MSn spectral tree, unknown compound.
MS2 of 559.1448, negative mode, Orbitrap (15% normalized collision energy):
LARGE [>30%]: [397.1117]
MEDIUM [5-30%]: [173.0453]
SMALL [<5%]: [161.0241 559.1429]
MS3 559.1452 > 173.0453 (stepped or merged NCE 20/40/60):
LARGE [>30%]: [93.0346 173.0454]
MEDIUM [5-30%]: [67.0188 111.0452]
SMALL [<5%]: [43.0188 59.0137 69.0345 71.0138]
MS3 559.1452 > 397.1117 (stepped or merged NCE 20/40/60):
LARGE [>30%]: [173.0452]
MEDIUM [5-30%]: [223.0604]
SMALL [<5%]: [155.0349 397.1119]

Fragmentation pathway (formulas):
C27H27O13- -(C20H18O8)-> C7H9O5-
C27H27O13- -(C9H6O3)-> C18H21O10-
ADDUCT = [M-H]-
FORMULA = C27H28O13
CLASS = Organooxygen compounds / Alcohols and polyols
SMILES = COc1cc(C=CC(=O)OC2C(O)CC(O)(C(=O)O)CC2OC(=O)C=Cc2ccc(O)c(O)c2)cc(OC)c1O
NAME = 5-O-caffeoyl-4-O-sinapoylquinic acid
REPORTED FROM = Gardenia jasminoides
